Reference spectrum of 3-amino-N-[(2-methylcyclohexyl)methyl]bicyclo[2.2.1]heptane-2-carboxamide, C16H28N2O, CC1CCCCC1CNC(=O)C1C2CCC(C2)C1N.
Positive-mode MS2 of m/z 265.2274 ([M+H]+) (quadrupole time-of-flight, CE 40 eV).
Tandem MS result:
LARGE (30-100%): m/z 69.071 [C5H9+],72.045 [C3H6NO+],95.086 [C7H11+],111.117 [C8H15+],128.144 [C8H18N+],182.154 [C11H20NO+]
MEDIUM (5-30%): m/z 67.055 [C5H7+],77.039 [C6H5+],91.055 [C7H7+],93.070 [C7H9+],94.066 [C6H8N+],109.102 [C8H13+],110.097 [C7H12N+],121.065 [C8H9O+],138.092 [C8H12NO+],248.202 [C16H26NO+]
Ion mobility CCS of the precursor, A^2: 173.6
